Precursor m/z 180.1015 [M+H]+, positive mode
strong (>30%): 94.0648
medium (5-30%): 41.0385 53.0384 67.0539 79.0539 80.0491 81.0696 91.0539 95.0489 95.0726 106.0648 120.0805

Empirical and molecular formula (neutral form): C10H13NO2
What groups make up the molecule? carboxylic acid
Identify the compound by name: 1-cyclopropyl-2,5-dimethyl-1H-pyrrole-3-carboxylic acid
What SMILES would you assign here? Cc1cc(C(=O)O)c(C)n1C1CC1
Instrument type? Orbitrap ID-X
Energy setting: NCE 60
